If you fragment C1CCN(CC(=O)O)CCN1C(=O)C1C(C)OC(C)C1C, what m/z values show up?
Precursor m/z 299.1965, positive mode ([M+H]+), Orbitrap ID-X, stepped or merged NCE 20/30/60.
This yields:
41.038	8
43.018	7
58.065	18
69.070	19
97.065	82
113.107	21
157.061	9
159.113	100
198.149	27
255.170	76
281.186	7
299.196	70
